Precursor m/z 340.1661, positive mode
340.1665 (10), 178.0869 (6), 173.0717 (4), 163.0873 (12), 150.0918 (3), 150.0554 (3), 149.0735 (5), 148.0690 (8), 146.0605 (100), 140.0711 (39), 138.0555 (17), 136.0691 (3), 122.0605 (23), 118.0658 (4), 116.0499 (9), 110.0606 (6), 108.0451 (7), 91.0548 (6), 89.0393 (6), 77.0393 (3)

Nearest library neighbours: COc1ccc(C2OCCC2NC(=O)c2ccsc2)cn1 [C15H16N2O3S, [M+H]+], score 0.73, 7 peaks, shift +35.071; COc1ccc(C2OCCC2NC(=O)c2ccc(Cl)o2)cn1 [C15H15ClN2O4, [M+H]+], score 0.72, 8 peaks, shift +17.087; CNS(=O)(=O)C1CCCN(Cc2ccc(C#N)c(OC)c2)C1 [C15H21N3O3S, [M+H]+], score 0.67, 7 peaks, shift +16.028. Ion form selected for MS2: [M+H]+. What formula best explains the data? C19H21N3O3. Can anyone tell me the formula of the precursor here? C19H22N3O3+. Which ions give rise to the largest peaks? 178.0869 C10H12NO2+, 163.0873 C9H11N2O+, 146.0605 C9H8NO+, 140.0711 C7H10NO2+, 138.0555 C7H8NO2+, 122.0605 C7H8NO+, 116.0499 C8H6N+, 108.0451 C6H6NO+. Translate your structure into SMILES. O(C)c1cc(CNC2CCOC2c2ccc(OC)nc2)ccc1C#N. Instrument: Bruker timsTOF Pro 2. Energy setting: 40 eV. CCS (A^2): 172.3.
